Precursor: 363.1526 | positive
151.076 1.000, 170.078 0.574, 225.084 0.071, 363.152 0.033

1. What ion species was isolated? [M+H]+
2. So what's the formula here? C19H20F2N2O3
3. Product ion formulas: 225.084 C11H11F2N2O+; 170.078 C9H10F2N+; 151.076 C9H11O2+
4. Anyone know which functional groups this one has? methoxy; urea; benzene ring; aryl fluoride
5. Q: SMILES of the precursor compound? c1(F)cccc(F)c1C1CC1NC(=O)NCc1ccc(OC)c(OC)c1
6. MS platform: Bruker timsTOF Pro 2
7. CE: 20 eV
8. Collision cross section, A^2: 186.0
